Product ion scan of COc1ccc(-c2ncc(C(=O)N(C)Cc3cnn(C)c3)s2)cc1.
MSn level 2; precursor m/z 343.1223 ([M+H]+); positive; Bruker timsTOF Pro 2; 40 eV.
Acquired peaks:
95.0609: 595
134.0608: 91
151.0231: 180
177.0249: 96
190.0329: 98
191.0406: 101
192.0485: 568
204.0420: 86
232.0339: 108
243.0832: 73
247.0546: 675
249.0700: 1000
271.0782: 66
286.1022: 77
